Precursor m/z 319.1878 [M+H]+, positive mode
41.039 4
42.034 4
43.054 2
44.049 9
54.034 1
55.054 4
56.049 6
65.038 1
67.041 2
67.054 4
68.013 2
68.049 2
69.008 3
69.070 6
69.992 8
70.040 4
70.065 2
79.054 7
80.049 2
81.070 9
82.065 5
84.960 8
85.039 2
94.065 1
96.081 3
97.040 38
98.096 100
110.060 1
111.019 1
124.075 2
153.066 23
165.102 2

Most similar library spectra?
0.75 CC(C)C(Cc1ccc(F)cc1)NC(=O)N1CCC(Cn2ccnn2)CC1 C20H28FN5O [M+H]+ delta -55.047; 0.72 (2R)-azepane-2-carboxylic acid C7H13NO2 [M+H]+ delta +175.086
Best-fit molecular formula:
C15H22N6O2
Product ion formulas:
153.066 C7H9N2O2+, 98.096 C6H12N+, 97.040 C4H5N2O+, 81.070 C6H9+, 79.054 C6H7+, 69.070 C5H9+, 56.049 C3H6N+, 44.049 C2H6N+
SMILES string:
CC(C)c1cc(NC(=O)N2CCC(Cn3ccnn3)CC2)no1
Instrument:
Orbitrap ID-X
Collision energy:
NCE 60%
